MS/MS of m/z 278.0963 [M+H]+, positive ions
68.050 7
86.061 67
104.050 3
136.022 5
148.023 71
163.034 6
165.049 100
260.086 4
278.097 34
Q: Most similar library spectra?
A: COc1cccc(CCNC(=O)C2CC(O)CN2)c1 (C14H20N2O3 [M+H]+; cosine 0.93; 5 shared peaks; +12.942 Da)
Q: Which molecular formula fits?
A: C13H15N3O2S
Q: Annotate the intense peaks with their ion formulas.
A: 260.086 C13H14N3OS+, 165.049 C8H9N2S+, 163.034 C8H7N2S+, 148.023 C8H6NS+, 136.022 C7H6NS+, 86.061 C4H8NO+, 68.050 C4H6N+
Q: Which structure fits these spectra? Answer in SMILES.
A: O=C(NCc1nc2ccccc2s1)C1CC(O)CN1
Q: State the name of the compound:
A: N-[(1,3-benzothiazol-2-yl)methyl]-4-hydroxypyrrolidine-2-carboxamide
Q: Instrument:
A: Bruker timsTOF Pro 2
Q: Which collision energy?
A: stepped 20/40/60 eV
Q: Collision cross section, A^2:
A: 159.7
